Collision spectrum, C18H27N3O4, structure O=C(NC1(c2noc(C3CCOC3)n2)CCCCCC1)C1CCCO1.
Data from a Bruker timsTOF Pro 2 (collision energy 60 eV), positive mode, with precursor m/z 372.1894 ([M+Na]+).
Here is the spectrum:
m/z (Th),I(rel),ion
112.113,100,C7H14N+
95.086,14,C7H11+
81.069,11,C6H9+
67.055,9,C5H7+
71.048,8,C4H7O+
212.048,6,
193.054,6,
178.077,5,
